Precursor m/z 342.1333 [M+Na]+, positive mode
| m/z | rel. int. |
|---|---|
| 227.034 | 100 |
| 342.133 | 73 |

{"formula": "C15H18FN5O2", "fragments": "227.034 C9H5FN4NaO+", "smiles": "CC1COCCCN1C(=O)Nc1ccn(-c2ncccc2F)n1", "instrument": "Orbitrap ID-X", "collision_energy": "NCE 20"}
